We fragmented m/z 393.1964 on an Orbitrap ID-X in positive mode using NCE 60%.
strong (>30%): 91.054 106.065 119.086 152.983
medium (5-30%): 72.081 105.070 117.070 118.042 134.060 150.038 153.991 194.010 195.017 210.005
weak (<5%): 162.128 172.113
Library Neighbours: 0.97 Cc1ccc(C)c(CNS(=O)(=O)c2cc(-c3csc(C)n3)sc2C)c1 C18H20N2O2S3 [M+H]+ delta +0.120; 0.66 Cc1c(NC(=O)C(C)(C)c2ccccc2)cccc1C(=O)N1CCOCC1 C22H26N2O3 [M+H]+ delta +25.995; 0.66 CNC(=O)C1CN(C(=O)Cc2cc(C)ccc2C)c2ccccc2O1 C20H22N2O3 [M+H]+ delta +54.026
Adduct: [M+H]+
Neutral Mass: 392.1882
Formula: C19H28N4O3S
Precursor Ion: C19H29N4O3S+
Fragments: 134.060 C8H8NO+, 118.042 C8H6O+, 106.065 C7H8N+, 91.054 C7H7+, 72.081 C4H10N+
